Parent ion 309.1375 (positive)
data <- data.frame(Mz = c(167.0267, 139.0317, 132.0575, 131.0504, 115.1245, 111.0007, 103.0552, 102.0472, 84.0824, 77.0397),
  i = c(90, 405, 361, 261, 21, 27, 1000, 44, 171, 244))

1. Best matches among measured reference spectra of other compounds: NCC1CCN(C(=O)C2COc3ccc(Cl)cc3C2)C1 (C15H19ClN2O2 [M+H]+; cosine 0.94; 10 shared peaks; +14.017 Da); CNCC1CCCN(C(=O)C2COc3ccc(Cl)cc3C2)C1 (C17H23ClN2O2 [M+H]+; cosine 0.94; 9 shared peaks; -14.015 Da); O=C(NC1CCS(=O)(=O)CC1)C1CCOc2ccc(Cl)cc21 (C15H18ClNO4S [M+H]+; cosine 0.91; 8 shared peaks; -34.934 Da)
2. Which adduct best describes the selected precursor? [M+H]+
3. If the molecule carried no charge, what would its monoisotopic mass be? 308.1292
4. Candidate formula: C16H21ClN2O2
5. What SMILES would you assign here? CNCC1CCN(C(=O)C2COc3ccc(Cl)cc3C2)C1
6. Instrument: Bruker timsTOF Pro 2
7. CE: 60 eV
8. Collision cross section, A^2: 166.6
